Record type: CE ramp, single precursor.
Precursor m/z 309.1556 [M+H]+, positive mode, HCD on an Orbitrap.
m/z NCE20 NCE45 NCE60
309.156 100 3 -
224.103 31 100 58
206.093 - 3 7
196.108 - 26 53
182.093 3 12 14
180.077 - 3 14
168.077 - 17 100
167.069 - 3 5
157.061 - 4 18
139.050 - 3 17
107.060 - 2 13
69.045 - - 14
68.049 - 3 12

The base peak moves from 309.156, C14H21N4O4+, at the lowest energy to 168.077, C7H10N3O2+, at the highest.
Question: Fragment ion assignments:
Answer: 224.103 C10H14N3O3+, 196.108 C9H14N3O2+, 182.093 C8H12N3O2+, 180.077 C8H10N3O2+, 168.077 C7H10N3O2+, 139.050 C6H7N2O2+, 107.060 C6H7N2+, 68.049 C4H6N+
Question: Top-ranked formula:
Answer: C14H20N4O4
Question: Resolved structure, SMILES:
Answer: COc1cc(OC)nc(N2CCOC(C(=O)NC3CC3)C2)n1
